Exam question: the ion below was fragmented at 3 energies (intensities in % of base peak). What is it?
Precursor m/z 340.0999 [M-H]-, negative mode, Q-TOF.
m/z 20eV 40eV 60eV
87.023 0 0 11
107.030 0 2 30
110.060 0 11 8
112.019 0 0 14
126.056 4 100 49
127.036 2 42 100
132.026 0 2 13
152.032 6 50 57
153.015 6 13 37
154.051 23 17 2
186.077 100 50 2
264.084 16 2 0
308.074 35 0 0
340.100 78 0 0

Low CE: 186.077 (C8H12NO4-) most intense. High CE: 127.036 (C7H5F2-) most intense.
Question: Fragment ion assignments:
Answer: 308.074 C15H12F2NO4-, 264.084 C14H12F2NO2-, 186.077 C8H12NO4-, 154.051 C7H8NO3-, 153.015 C8H3F2O-, 152.032 C8H4F2N-, 132.026 C8H3FN-, 127.036 C7H5F2-
Question: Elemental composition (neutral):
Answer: C16H17F2NO5
Question: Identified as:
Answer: 3-{1-[2-(2,3-difluorophenyl)acetamido]-2-methoxy-2-oxoethyl}cyclobutane-1-carboxylic acid
Question: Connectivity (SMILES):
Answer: C(=O)(OC)C(NC(=O)Cc1cccc(F)c1F)C1CC(C(=O)O)C1
